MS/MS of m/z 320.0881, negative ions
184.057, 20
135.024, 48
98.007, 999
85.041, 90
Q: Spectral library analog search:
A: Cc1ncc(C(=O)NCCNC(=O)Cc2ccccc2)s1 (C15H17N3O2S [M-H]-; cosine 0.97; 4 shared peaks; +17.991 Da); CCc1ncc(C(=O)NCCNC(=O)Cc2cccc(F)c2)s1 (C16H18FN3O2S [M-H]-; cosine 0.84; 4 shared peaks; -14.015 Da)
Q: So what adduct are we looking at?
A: [M-H]-
Q: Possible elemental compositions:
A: C15H16FN3O2S (+2.0 ppm), C10H16F5N3OS (+6.1 ppm), C7H15ClF3N7O2 (+8.1 ppm); 61 CHNOPSFCl formulas within 10 ppm
Q: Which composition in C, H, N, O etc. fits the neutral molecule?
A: C15H16FN3O2S
Q: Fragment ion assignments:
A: 98.007 C4H4NS-; 85.041 C3H5N2O-
Q: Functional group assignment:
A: amide, benzene ring, thiazole, aryl fluoride
Q: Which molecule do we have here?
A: 2-(4-fluorophenyl)-N-{2-[(2-methyl-1,3-thiazol-5-yl)formamido]ethyl}acetamide
Q: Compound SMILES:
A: Cc1ncc(C(=O)NCCNC(=O)Cc2ccc(F)cc2)s1
Q: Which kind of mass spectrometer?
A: Bruker timsTOF Pro 2
Q: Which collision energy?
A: 40 eV
Q: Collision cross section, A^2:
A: 175.1
